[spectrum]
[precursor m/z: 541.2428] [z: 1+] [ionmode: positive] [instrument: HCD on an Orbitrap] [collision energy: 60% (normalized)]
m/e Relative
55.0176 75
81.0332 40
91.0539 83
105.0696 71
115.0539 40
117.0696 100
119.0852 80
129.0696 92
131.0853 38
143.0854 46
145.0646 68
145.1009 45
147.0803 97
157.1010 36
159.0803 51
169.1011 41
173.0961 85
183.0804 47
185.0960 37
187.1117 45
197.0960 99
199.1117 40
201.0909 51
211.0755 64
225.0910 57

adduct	[M+H]+
neutral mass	540.2359
precursor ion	C30H37O9+
fragments	197.0960 C14H13O+; 173.0961 C12H13O+; 147.0803 C10H11O+; 129.0696 C10H9+; 117.0696 C9H9+
formula	C30H36O9
rdbe	13
class	Lipids and lipid-like molecules > Prenol lipids > Triterpenoids
np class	Terpenoids; Triterpenoids
groups	ester; ketone; methoxy; furan
smiles	COC(=O)CC1C2(C)C3=C(C)C(c4ccoc4)CC3OC2C(OC(C)=O)C2C(C)(C(=O)OC)C=CC(=O)C21C
name	Nimbin
reported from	Azadirachta indica
